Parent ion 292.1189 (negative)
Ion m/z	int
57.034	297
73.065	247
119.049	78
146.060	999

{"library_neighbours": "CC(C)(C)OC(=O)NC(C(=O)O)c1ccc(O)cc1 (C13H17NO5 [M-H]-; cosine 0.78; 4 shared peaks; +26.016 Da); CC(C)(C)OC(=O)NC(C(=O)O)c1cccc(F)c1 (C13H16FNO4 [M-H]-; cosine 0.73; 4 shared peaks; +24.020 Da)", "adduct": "[M-H]-", "formula": "C15H19NO5", "smiles": "CC(C)(C)OC(=O)N1CCc2cc(O)ccc2C1C(=O)O", "instrument": "Orbitrap ID-X", "collision_energy": "NCE 60%"}
